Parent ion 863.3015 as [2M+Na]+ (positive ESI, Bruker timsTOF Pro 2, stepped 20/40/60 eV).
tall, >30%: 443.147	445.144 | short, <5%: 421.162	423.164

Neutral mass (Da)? 420.1564
What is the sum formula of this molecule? C20H25ClN4O4
